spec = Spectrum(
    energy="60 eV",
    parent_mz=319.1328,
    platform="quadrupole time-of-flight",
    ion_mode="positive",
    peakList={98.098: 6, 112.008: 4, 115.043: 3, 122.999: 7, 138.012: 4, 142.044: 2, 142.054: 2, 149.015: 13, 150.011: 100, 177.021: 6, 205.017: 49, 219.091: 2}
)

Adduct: [M+H]+
Neutral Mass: 318.1247
Precursor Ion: C16H20ClN4O+
Fragments: 205.017 C10H6ClN2O+; 177.021 C9H6ClN2+; 98.098 C6H12N+
Formula: C16H19ClN4O
Rdbe: 9
Smiles: CC1CC(N)CCN1C(=O)c1cc(-c2ccc(Cl)cc2)n[nH]1
